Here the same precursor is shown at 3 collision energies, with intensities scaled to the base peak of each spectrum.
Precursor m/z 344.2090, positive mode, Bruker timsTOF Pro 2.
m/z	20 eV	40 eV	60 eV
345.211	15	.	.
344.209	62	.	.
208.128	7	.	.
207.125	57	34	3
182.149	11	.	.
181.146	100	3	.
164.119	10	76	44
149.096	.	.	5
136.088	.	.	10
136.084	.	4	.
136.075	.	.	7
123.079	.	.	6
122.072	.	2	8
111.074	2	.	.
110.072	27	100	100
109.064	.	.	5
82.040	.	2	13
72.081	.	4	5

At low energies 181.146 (C9H17N4+) dominates the spectrum; 110.072 (C5H8N3+) does so at high energies.
- What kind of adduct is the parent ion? [M+H]+
- Which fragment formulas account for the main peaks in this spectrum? 207.125 C10H15N4O+, 181.146 C9H17N4+, 164.119 C9H14N3+, 110.072 C5H8N3+, 82.040 C3H4N3+
- What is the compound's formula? C18H25N5O2
- In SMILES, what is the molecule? CC(C)C(NC(=O)NCCOc1ccccc1)c1nnc2n1CCC2
